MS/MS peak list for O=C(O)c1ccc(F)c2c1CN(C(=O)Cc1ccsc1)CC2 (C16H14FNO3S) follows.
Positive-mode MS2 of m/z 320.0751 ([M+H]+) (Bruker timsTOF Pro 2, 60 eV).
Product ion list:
178.067 67
151.056 10
150.071 8
149.064 12
148.056 12
135.049 22
133.045 30
123.061 17
115.055 12
109.046 10
103.055 10
97.011 100
